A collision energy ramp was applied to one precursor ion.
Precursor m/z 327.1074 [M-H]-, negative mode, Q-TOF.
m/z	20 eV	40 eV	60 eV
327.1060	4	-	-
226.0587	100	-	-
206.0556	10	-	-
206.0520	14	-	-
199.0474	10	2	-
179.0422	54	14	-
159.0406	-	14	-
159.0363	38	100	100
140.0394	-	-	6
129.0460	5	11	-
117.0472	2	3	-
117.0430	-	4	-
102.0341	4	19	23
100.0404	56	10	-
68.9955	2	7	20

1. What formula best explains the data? C14H15F3N4O2
2. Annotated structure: c1cccc(-n2ncc(NC(=O)NC(C)CO)c2C(F)(F)F)c1
